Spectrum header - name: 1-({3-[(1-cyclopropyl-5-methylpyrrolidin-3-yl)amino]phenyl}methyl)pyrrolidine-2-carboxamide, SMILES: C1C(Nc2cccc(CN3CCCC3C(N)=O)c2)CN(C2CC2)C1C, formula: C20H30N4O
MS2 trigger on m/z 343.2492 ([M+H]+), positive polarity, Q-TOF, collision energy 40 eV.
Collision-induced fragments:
84.081=61[C5H10N+] 108.081=36[C7H10N+] 122.097=37[C8H12N+] 123.105=29[C8H13N+] 124.112=25[C8H14N+] 130.066=22[C9H8N+]
132.081=19[C9H10N+] 144.082=42[C10H10N+] 146.097=72[C10H12N+] 155.074=19[C11H9N+] 158.097=24[C11H12N+] 170.097=94[C12H12N+]
172.113=31[C12H14N+] 187.124=100[C12H15N2+] 229.171=24[C15H21N2+] 298.228=16[C19H28N3+]
CCS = 178.7
